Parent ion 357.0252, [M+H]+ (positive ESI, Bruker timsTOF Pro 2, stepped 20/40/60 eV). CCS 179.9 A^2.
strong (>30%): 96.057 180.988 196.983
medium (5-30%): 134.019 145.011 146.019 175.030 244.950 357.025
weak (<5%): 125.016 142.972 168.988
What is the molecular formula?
C13H13ClN4O2S2
SMILES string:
Cc1sc2ccc(Cl)cc2c1S(=O)(=O)NC(C)c1nc[nH]n1
Which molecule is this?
5-chloro-2-methyl-N-[1-(1H-1,2,4-triazol-3-yl)ethyl]-1-benzothiophene-3-sulfonamide
